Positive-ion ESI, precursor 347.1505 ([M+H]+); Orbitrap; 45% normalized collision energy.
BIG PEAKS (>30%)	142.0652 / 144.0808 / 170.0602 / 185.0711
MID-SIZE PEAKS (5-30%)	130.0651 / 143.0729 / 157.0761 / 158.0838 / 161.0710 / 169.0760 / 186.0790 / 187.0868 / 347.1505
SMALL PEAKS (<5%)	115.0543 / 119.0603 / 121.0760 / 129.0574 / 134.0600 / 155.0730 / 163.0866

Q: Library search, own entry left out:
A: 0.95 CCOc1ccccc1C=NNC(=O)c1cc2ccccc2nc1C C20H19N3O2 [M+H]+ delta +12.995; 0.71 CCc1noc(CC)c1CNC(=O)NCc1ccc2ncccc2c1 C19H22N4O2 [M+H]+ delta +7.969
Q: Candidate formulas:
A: C9H23FN6O5S (-0.7 ppm), C20H18N4O2 (+0.7 ppm), C12H28ClN2O5P (+2.3 ppm); 37 CHNOPSFCl formulas within 5 ppm
Q: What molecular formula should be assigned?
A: C20H18N4O2
Q: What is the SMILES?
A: CC(=O)Nc1ccc(C=NNC(=O)c2cc3ccccc3nc2C)cc1
